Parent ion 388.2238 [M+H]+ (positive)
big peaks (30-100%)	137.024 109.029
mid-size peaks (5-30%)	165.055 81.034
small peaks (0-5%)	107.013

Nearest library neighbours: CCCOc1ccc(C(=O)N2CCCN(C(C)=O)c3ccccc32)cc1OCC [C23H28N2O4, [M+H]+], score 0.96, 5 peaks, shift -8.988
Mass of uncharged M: 387.2158
Possible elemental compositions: C14H35ClN5O3P (-0.2 ppm), C21H35ClFNS (+0.6 ppm), C21H29N3O4 (+1.9 ppm), C19H31F2N3OS (+2.4 ppm), C21H29F4NO (-5.2 ppm); 56 CHNOPSFCl formulas within 10 ppm
Neutral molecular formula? C21H29N3O4
How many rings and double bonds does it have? 9
Compound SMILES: CCCOc1ccc(C(=O)N2CCOC(Cn3cc(C)cn3)C2)cc1OCC
Which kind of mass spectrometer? Bruker timsTOF Pro 2
CE: 60 eV
Collision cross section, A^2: 203.0
